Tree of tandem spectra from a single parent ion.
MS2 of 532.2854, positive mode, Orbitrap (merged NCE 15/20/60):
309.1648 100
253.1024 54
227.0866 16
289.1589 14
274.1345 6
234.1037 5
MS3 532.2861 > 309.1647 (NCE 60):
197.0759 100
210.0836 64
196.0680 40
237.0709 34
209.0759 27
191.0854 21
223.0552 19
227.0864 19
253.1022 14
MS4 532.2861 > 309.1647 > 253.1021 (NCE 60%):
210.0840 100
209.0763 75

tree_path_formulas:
C33H39FNO4+ -(C12H17NO3)-> C21H22FO+ -(C4H8)-> C17H14FO+
Question: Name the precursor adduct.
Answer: [M+NH4]+
Question: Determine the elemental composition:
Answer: C33H35FO4
Question: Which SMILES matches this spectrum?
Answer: COc1ccc(F)c(-c2ccc(COc3cccc(C(CC(=O)O)C4CC4)c3)cc2C2=CCCC2(C)C)c1
